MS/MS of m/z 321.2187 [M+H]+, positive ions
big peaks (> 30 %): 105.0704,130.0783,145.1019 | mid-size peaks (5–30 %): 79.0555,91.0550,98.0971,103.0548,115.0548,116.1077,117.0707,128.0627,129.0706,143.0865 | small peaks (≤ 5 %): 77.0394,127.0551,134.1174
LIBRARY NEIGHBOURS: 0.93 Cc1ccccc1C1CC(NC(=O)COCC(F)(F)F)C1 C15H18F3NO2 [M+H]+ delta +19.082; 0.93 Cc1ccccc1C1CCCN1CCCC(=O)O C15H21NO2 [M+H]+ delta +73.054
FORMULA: C18H28N2O3
FRAGMENTS: 145.1019 C11H13+; 130.0783 C10H10+; 129.0706 C10H9+; 117.0707 C9H9+; 105.0704 C8H9+
DIAGNOSTIC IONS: 91.0550 = benzyl/tropylium
GROUPS: alcohol; urea; benzene ring
NAME: 3-(1-hydroxypropan-2-yl)-3-(2-hydroxypropyl)-1-(7-methyl-1,2,3,4-tetrahydronaphthalen-1-yl)urea
SMILES: Cc1ccc2c(c1)C(NC(=O)N(CC(C)O)C(C)CO)CCC2
INSTRUMENT: Bruker timsTOF Pro 2
COLLISION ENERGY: 60 eV
